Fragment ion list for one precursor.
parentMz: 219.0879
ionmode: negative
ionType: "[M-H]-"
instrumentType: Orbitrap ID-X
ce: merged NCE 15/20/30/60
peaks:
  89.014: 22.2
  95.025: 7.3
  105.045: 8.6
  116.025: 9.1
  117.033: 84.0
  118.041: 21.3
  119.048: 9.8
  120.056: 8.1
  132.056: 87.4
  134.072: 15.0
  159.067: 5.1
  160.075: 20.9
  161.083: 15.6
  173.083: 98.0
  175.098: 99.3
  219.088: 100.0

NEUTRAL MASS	220.0960
PRECURSOR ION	C10H11N4O2-
FORMULA	C10H12N4O2
GROUPS	carboxylic acid; pyrazole
SMILES	Cc1nn(C)cc1-c1ccn(CC(=O)O)n1
